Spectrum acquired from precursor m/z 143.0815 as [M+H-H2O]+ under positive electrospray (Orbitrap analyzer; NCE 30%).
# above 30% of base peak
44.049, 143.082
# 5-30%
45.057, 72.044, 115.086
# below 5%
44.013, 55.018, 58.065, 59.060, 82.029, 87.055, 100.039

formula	C6H12N2O3
class	Lipids and lipid-like molecules > Fatty Acyls > Fatty acids and conjugates
groups	carboxylic acid; amide
smiles	O=C(O)CCC(=O)NN(C)C
name	Daminozide
